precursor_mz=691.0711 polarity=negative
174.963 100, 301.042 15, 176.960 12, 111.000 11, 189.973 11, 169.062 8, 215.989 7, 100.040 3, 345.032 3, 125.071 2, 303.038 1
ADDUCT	[2M-H]-
NEUTRAL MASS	346.0390
FORMULA	C13H15ClN2O5S
FRAGMENTS	301.042 C12H14ClN2O3S-, 174.963 C6H4ClO2S-, 111.000 C6H4Cl-
GROUPS	carboxylic acid, amide, sulfonamide, benzene ring, aryl chloride
NAME	1-[2-(4-chlorobenzenesulfonamido)propanamido]cyclopropane-1-carboxylic acid
SMILES	CC(NS(=O)(=O)c1ccc(Cl)cc1)C(=O)NC1(C(=O)O)CC1
INSTRUMENT	Bruker timsTOF Pro 2
COLLISION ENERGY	60 eV
CCS	235.9
